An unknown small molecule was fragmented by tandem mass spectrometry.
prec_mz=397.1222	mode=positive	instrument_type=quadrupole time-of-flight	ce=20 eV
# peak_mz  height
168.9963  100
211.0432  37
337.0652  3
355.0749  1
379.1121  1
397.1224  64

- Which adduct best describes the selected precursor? [M+H]+
- Monoisotopic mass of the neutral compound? 396.1144
- What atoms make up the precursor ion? C21H21N2O4S+
- Give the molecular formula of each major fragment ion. 211.0432 C10H11O3S+, 168.9963 C7H5O3S+
- Give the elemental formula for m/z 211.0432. C10H11O3S+
- If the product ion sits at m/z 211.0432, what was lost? C11H10N2O
- Formula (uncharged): C21H20N2O4S
- Note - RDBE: 13
- Which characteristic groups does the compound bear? amide; sulfone; benzene ring; pyridine
- Enter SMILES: CC(C)S(=O)(=O)c1ccccc1C(=O)Nc1ccc(Oc2ccccc2)cn1
- Name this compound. N-(5-phenoxypyridin-2-yl)-2-(propane-2-sulfonyl)benzamide
